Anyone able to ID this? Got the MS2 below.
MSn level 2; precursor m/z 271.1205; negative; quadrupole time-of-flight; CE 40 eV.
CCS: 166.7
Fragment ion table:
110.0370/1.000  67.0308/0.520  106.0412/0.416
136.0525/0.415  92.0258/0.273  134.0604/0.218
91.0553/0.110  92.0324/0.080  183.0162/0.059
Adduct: [M-H]-
Neutral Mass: 272.1273
Precursor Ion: C14H15N4O2-
Fragments: 136.0525 C6H6N3O-, 134.0604 C8H8NO-, 110.0370 C4H4N3O-, 106.0412 C5H4N3-, 92.0258 C4H2N3-, 91.0553 C7H7-, 67.0308 C3H3N2-
Formula: C14H16N4O2
Rdbe: 9
Groups: amide; benzene ring; pyrazole
Smiles: c1ccc(C)c(C(=O)NCCNC(=O)c2ccn[nH]2)c1
